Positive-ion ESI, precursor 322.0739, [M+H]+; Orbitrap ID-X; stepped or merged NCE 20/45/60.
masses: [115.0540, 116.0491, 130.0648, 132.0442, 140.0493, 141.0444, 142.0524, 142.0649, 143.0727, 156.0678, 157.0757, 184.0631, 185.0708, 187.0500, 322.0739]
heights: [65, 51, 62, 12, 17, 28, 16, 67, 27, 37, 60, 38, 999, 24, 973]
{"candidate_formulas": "C18H12ClN3O (-0.8 ppm), C16H8FN5O2 (+1.3 ppm), C7H17ClFN5O4S (-2.4 ppm); 32 CHNOPSFCl formulas within 5 ppm", "formula": "C18H12ClN3O", "smiles": "Cc1cc(-c2nnc(-c3cccc(Cl)c3)o2)c2ccccc2n1"}
